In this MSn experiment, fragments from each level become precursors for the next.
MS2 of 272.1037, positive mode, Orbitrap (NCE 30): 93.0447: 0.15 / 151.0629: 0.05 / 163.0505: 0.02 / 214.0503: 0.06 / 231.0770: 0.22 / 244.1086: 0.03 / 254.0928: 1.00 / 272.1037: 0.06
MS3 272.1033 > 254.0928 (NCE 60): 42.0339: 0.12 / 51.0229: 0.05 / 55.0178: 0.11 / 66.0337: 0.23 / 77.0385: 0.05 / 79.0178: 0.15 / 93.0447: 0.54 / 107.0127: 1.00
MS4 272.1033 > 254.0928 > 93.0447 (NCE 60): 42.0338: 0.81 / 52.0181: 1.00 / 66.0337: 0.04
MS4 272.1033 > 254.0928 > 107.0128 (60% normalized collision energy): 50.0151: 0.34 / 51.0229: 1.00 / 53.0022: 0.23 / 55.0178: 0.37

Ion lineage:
C14H14N3O3+ -(H2O)-> C14H12N3O2+ -(C9H7NO2)-> C5H5N2+
C14H14N3O3+ -(H2O)-> C14H12N3O2+ -(C8H9N3)-> C6H3O2+
- What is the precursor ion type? [M+H]+
- Top-ranked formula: C14H13N3O3
- What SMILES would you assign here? Cc1nccc(C(=O)Nc2ccc3c(c2)OCCO3)n1
- Can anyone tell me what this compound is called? N-(2,3-dihydro-1,4-benzodioxin-6-yl)-2-methylpyrimidine-4-carboxamide
